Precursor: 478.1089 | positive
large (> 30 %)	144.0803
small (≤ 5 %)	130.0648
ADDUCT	[M+H]+
CANDIDATE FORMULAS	C19H25FNO8PS (-1.3 ppm), C21H23N3O6S2 (-2.5 ppm), C30H17F2NOS (+3.6 ppm); 183 CHNOPSFCl formulas within 5 ppm
FORMULA	C21H23N3O6S2
SMILES	COc1ccc(N2C(=O)C(C)CS2(=O)=O)cc1S(=O)(=O)NCCc1c[nH]c2ccccc12
INSTRUMENT	Orbitrap ID-X
COLLISION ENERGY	NCE 20
